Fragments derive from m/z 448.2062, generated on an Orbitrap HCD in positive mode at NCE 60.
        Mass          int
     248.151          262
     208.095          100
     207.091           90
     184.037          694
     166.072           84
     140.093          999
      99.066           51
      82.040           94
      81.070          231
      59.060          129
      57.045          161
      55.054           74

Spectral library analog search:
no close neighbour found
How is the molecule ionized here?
[M+H]+
Formula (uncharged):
C21H24F3N7O
What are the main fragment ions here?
248.151 C12H18N5O+, 207.091 C14H11N2+, 184.037 C9H5F3N+, 140.093 C5H10N5+, 81.070 C6H9+, 55.054 C4H7+
Detected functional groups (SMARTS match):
amide, nitrile, benzene ring, trifluoromethyl
What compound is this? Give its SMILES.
CNc1nc(C)nc(NC2CCCC(C(=O)NCc3ccc(C#N)cc3C(F)(F)F)C2)n1
